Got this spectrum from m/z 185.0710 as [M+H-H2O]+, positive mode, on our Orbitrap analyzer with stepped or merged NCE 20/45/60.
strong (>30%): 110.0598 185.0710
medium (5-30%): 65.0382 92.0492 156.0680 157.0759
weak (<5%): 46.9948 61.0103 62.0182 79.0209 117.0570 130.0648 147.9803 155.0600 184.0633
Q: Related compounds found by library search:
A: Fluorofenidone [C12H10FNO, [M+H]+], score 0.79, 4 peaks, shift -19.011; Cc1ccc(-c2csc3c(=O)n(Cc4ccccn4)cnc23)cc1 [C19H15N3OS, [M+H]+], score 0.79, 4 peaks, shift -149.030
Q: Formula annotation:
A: C11H10N2O2
Q: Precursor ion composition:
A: C11H9N2O+
Q: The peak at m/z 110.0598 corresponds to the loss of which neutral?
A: C5HN
Q: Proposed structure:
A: O=C(O)c1cccn1Cc1ccccn1
